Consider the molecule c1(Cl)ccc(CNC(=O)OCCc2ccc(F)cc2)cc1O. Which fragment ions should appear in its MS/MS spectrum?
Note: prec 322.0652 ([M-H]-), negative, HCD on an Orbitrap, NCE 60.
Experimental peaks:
Big peaks (30-100%): 146.0239 [C8H4NO2-]. Mid-size peaks (5-30%): 41.9980 [CNO-], 118.0291 [C7H4NO-], 120.0448 [C7H6NO-], 121.0288, 156.0212 [C7H7ClNO-], 164.0342 [C8H6NO3-], 182.0008 [C8H5ClNO2-]. Small peaks (0-5%): 93.0343 [C6H5O-].
